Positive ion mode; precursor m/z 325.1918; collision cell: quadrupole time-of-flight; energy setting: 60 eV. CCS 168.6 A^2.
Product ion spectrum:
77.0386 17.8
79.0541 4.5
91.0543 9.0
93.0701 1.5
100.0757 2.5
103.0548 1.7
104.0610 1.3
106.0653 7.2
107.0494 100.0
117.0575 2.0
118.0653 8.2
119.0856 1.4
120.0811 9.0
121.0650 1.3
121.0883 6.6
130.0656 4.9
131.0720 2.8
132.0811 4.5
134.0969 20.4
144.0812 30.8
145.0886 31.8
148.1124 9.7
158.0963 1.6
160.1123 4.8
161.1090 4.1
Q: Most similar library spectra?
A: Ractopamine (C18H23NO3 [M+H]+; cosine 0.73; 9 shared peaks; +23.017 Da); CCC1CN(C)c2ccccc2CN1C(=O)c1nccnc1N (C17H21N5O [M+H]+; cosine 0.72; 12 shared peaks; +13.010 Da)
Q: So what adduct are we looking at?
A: [M+H]+
Q: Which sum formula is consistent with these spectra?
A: C20H24N2O2
Q: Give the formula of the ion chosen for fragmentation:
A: C20H25N2O2+
Q: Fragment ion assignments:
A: 145.0886 C10H11N+, 144.0812 C10H10N+, 107.0494 C7H7O+
Q: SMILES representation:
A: CC1CN(C)c2ccccc2CN1C(=O)CCc1ccc(O)cc1
